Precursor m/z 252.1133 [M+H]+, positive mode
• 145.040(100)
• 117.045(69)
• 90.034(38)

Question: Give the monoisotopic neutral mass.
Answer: 251.1059
Question: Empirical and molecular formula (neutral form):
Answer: C15H13N3O
Question: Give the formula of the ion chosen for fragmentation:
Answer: C15H14N3O+
Question: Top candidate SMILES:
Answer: CN(C(=O)c1cccc2cn[nH]c12)c1ccccc1
Question: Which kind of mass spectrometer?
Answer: Bruker timsTOF Pro 2
Question: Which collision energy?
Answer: 40 eV
Question: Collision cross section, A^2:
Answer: 152.3
